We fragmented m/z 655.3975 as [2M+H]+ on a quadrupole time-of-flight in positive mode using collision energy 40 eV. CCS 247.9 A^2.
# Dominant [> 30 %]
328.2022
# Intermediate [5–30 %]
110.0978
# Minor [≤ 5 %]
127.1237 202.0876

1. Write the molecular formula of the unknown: C19H25N3O2
2. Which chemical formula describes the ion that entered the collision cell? C38H51N6O4+
3. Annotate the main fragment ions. 328.2022 C19H26N3O2+, 202.0876 C12H12NO2+, 127.1237 C7H15N2+, 110.0978 C7H12N+
4. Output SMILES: CCOc1cccc2[nH]cc(CC(=O)N3CC4CCN(C)C4C3)c12
5. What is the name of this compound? rac-1-[(3aR,6aR)-1-methyl-octahydropyrrolo[3,4-b]pyrrol-5-yl]-2-(4-ethoxy-1H-indol-3-yl)ethan-1-one
